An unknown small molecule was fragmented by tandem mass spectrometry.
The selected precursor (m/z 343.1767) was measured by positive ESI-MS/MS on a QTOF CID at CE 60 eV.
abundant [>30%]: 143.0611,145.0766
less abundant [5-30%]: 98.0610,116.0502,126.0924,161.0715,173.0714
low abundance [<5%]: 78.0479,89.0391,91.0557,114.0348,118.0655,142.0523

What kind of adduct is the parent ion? [M+H]+. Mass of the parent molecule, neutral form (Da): 342.1692. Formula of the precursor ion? C18H23N4O3+. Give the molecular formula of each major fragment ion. 173.0714 C10H9N2O+, 145.0766 C9H9N2+, 143.0611 C9H7N2+. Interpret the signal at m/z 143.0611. C9H7N2+. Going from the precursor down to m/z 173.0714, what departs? C8H14N2O2. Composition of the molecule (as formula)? C18H22N4O3. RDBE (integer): 10. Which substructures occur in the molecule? amide; lactam; nitrile; pyridine. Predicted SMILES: N#Cc1c2c(cn(CC(=O)NCCCN3CCCC3=O)c1=O)CCC2.
